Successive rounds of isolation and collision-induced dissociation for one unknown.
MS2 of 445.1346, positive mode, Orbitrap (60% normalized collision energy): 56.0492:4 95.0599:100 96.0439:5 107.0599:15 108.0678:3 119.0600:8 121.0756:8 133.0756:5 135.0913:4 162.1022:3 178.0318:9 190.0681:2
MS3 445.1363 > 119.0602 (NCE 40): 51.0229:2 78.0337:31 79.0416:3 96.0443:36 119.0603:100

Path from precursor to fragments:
C21H25N4O3S2+ -(C14H18N2O3S2)-> C7H7N2+
Selected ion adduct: [M+H]+. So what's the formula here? C21H24N4O3S2. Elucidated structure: c1(N2CCN(S(=O)(=O)c3ccc(-c4cnc(C5CCCC5)o4)s3)CC2)ccccn1. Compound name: 1-{[5-(2-CYCLOPENTYL-1,3-OXAZOL-5-YL)THIOPHEN-2-YL]SULFONYL}-4-(PYRIDIN-2-YL)PIPERAZINE.
